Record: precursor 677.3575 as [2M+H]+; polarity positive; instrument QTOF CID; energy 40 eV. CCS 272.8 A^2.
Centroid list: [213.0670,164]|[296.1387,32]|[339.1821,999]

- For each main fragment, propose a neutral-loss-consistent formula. 339.1821 C19H23N4O2+, 296.1387 C17H18N3O2+, 213.0670 C12H9N2O2+
- Predicted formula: C19H22N4O2
- Degrees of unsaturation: 11
- Deduced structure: C1CC1c1nc(-c2cccc(C(=O)N3CCN(C4CC4)CC3)c2)no1
- Assigned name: 1-cyclopropyl-4-[3-(5-cyclopropyl-1,2,4-oxadiazol-3-yl)benzoyl]piperazine
